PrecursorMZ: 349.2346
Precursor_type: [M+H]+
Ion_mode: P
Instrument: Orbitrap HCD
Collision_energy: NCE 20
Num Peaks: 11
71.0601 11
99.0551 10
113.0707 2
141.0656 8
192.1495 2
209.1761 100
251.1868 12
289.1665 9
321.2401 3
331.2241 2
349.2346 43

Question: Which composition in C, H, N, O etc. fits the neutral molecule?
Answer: C17H28N6O2
Question: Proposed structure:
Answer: c1(C)c(C=NNC(=O)CC2NCCNC2=O)c(C)nn1CCCCC
